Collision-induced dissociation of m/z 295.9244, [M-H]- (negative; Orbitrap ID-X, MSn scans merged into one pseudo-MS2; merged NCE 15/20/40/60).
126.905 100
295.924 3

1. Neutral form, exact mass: 296.9320
2. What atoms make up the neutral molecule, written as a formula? C7H8INO2S
3. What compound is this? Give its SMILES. CC(C)(C(=O)O)c1csc(I)n1
